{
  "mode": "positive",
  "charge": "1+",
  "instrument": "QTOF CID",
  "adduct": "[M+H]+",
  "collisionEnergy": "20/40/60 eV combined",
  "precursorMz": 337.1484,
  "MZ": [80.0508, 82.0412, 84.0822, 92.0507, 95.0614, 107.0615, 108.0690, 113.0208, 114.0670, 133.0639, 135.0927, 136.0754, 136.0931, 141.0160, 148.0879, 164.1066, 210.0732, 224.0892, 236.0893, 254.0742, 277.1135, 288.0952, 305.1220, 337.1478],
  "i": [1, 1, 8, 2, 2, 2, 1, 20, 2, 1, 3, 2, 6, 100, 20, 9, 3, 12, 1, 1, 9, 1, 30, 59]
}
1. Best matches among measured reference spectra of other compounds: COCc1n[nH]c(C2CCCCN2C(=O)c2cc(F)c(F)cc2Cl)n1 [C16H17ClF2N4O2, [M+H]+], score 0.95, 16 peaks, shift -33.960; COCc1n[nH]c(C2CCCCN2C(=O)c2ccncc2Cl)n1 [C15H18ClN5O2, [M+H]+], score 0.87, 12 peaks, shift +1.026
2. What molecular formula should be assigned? C16H18F2N4O2
3. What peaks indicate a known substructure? 84.0822 = tetrahydropyridinium (piperidine type)
4. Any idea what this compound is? 1-(2,5-difluorobenzoyl)-2-[3-(methoxymethyl)-1H-1,2,4-triazol-5-yl]piperidine
5. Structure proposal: COCc1n[nH]c(C2CCCCN2C(=O)c2cc(F)ccc2F)n1
